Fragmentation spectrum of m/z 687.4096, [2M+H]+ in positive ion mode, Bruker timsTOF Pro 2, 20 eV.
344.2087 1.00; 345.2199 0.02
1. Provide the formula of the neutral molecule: C18H25N5O2
2. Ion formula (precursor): C36H51N10O4+
3. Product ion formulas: 344.2087 C18H26N5O2+
